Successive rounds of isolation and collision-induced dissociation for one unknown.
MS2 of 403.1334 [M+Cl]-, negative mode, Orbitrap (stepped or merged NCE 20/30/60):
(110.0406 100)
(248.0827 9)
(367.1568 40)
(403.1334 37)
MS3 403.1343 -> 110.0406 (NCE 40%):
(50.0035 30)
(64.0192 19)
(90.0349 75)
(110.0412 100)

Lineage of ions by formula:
C20H21ClFN4O2- -(C14H16ClN3O2)-> C6H5FN-
Formula	C20H21FN4O2
Smiles	O=C(Nc1ccc(F)cc1)NC1CCN(C(=O)N2CCc3ccccc32)C1
